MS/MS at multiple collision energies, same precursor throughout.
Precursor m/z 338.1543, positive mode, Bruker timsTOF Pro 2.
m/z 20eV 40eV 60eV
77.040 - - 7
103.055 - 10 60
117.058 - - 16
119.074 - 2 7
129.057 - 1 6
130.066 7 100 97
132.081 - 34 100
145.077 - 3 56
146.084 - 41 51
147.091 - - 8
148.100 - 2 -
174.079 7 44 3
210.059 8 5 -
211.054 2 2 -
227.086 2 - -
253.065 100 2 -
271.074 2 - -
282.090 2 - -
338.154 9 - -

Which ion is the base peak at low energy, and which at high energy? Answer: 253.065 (C11H13N2O3S+) and 132.081 (C9H10N+), respectively.
Anyone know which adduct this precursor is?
[M+H]+
Propose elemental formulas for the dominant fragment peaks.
253.065 C11H13N2O3S+, 174.079 C10H10N2O+, 146.084 C9H10N2+, 145.077 C9H9N2+, 132.081 C9H10N+, 130.066 C9H8N+, 117.058 C8H7N+, 103.055 C8H7+
Give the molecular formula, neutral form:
C16H23N3O3S
What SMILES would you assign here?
CC(C)=CCNC(=O)N1CCc2c(cccc2NS(C)(=O)=O)C1
